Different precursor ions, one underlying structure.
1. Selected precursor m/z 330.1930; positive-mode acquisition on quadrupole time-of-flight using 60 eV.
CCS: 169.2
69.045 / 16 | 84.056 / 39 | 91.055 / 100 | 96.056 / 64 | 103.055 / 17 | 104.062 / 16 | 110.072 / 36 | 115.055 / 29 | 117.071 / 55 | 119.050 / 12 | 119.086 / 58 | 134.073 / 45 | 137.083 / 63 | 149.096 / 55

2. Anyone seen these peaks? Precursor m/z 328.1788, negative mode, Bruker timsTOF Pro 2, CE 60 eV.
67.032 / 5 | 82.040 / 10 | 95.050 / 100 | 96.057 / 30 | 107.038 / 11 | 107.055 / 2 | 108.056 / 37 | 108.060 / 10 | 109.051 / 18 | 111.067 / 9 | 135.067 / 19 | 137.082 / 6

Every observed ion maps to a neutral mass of 329.1857 from 330.1930 as [M+H]+, 329.1861 from 328.1788 as [M-H]-.
FORMULA	C17H23N5O2
FRAGMENTS	from the [M-H]- precursor, 135.067 C6H7N4-, 109.051 C4H5N4-, 108.056 C5H6N3-, 107.038 C4H3N4-, 82.040 C3H4N3-
SMILES	COc1cc(CCNC(=O)C2Cn3c(C)nnc3CN2)ccc1C
